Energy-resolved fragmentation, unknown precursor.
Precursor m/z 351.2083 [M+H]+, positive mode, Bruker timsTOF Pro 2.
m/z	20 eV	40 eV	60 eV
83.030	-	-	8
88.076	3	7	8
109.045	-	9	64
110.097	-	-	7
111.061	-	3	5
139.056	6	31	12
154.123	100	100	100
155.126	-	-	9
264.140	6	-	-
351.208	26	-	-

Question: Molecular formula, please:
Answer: C19H27FN2O3
Question: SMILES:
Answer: COc1ccc(F)cc1CNC(=O)CC1(N2CCOCC2)CCCC1
